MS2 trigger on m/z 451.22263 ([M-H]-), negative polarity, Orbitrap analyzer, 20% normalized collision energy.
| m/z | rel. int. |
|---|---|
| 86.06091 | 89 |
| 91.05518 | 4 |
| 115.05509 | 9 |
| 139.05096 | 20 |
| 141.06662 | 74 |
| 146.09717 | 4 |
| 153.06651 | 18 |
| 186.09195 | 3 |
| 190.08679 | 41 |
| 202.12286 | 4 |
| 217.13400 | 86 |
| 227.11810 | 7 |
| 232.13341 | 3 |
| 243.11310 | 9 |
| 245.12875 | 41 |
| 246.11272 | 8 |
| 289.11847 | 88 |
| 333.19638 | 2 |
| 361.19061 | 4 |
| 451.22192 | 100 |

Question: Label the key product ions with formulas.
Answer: 289.11847 C15H17N2O4-, 245.12875 C14H17N2O2-, 217.13400 C13H17N2O-, 190.08679 C11H12NO2-, 153.06651 C7H9N2O2-, 141.06662 C6H9N2O2-, 139.05096 C6H7N2O2-, 86.06091 C4H8NO-
Question: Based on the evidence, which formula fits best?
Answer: C26H32N2O5
Question: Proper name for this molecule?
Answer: Delapril
Question: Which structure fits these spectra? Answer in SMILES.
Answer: CCOC(=O)C(CCc1ccccc1)NC(C)C(=O)N(CC(=O)O)C1Cc2ccccc2C1
